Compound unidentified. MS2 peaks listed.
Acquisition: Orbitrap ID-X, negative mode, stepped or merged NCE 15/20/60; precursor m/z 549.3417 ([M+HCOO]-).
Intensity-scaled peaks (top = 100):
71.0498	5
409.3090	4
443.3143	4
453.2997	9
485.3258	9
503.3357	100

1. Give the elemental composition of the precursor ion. C31H49O8-
2. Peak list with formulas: 503.3357 C30H47O6-; 485.3258 C30H45O5-; 453.2997 C29H41O4-; 443.3143 C28H43O4-; 409.3090 C28H41O2-; 71.0498 C4H7O-
3. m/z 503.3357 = C30H47O6-
4. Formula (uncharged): C30H48O6
5. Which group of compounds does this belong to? Triterpenoids
6. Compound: Myrianthic acid
7. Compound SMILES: CC1CCC2(C(=O)O)CCC3(C)C(=CCC4C5(C)CC(O)C(O)C(C)(CO)C5CCC43C)C2C1(C)O
